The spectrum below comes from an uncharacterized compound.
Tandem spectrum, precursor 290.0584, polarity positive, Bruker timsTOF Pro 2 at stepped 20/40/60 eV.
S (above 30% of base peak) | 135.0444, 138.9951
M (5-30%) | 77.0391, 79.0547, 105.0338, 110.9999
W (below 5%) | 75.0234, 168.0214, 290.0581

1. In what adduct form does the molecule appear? [M+H]+
2. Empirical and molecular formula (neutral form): C15H12ClNO3
3. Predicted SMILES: O=C(NCc1cccc2c1OCO2)c1ccccc1Cl
